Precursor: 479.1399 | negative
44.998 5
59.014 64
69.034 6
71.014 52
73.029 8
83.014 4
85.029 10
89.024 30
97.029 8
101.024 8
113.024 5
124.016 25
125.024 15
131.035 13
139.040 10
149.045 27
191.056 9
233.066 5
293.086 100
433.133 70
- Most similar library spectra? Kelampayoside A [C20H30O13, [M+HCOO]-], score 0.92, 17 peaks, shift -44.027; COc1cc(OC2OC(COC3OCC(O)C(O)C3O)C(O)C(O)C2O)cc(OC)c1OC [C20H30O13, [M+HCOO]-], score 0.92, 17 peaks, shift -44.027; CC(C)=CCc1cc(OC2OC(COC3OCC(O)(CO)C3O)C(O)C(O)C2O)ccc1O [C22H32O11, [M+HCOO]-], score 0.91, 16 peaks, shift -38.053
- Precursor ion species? [M+HCOO]-
- Molecule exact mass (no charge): 434.1424
- Assigned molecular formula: C18H26O12
- Fragment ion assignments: 433.133 C18H25O12-; 293.086 C11H17O9-; 59.014 C2H3O2-
- Can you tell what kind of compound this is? Organooxygen compounds / Carbohydrates and carbohydrate conjugates
- Compound: 2-(4-Hydroxy-3-methoxyphenoxy)-6-[(3,4,5-trihydroxyoxan-2-yl)oxymethyl]oxane-3,4,5-triol
- What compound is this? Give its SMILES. COc1cc(OC2OC(COC3OCC(O)C(O)C3O)C(O)C(O)C2O)ccc1O
- What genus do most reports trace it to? Atractylodes
- MS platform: Orbitrap ID-X
- Energy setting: stepped or merged NCE 15/20/60
